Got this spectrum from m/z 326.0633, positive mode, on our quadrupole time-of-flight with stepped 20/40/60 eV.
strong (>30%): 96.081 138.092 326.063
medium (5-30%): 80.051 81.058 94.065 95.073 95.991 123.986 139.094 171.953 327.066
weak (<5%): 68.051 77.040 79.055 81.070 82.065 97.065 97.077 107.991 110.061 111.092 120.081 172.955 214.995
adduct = [M+H]+
neutral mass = 325.0555
formula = C13H15N3O3S2
fragments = 171.953 C5H2NO2S2+, 138.092 C8H12NO+, 96.081 C6H10N+, 95.073 C6H9N+, 81.058 C5H7N+
groups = nitrile; sulfonamide; thiophene
smiles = Cc1noc(C)c1CC(C)NS(=O)(=O)c1ccc(C#N)s1
